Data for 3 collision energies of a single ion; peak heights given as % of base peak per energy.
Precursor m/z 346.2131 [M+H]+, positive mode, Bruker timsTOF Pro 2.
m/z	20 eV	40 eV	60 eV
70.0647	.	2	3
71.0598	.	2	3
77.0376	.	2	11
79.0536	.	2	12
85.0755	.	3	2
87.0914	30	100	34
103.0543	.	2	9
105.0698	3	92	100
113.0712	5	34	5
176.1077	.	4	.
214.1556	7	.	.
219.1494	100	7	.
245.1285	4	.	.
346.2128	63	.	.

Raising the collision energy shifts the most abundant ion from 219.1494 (C13H19N2O+) to 105.0698 (C8H9+).
{"fragments": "219.1494 C13H19N2O+; 113.0712 C5H9N2O+; 105.0698 C8H9+; 87.0914 C4H11N2+; 79.0536 C6H7+; 77.0376 C6H5+", "formula": "C19H27N3O3", "smiles": "Cc1ccc(CC(=O)N2CCN(C(=O)NCC3CCCO3)CC2)cc1"}
